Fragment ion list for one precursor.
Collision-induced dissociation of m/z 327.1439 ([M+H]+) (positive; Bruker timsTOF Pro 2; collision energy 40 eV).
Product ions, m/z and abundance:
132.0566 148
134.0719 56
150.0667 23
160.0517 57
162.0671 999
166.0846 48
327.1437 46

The [M+H]+ assignment implies a neutral mass of 327.1439 - 1.0073 = 326.1366 Da.
Mass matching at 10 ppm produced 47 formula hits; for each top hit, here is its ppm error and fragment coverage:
C16H22O7 +0.2 ppm, 100%
C17H26O2S2 -2.4 ppm, 100%
C15H17F3N4O +3.6 ppm, 100%
C16H22O7 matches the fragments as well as C15H17F3N4O; still, the formula is C15H17F3N4O (+3.6 ppm, RDBE 8).
Fragments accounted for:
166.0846 C7H11F3N+, loss of C8H7N3O
162.0671 C8H8N3O+, loss of C7H10F3N
160.0517 C8H6N3O+, loss of C7H12F3N
Substructures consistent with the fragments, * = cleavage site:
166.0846 *N1CCCC(C(F)(F)F)C1C
162.0671 *C(=O)c1cnc2n[nH]c(C)c2c1
160.0517 *C(=O)c1cnc2n[nH]c(C)c2c1
The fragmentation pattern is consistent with Cc1[nH]nc2ncc(C(=O)N3CCCC(C(F)(F)F)C3C)cc12, formula C15H17F3N4O.
